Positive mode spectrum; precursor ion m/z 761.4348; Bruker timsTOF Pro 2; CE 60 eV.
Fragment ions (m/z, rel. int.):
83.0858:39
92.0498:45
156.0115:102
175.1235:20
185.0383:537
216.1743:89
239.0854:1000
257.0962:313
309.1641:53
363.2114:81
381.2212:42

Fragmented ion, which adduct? [2M+H]+
Q: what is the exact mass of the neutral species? 380.2134
Which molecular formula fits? C20H32N2O3S
Does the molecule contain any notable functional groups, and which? alcohol; aniline nitrogen; sulfonamide; benzene ring; piperidine
Suggested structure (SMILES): CC(C)C1CCCC(Nc2cccc(S(=O)(=O)N3CCC(O)CC3)c2)C1
Which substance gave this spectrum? 1-(3-{[3-(propan-2-yl)cyclohexyl]amino}benzenesulfonyl)piperidin-4-ol
